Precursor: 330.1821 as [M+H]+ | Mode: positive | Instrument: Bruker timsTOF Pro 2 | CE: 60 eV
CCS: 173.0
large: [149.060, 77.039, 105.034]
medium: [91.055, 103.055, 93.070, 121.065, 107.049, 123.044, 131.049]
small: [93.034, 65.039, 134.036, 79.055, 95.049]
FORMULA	C18H23N3O3
SMILES	Cc1nnc(CC2CCC(NCc3cccc4c3OCCO4)C2)o1
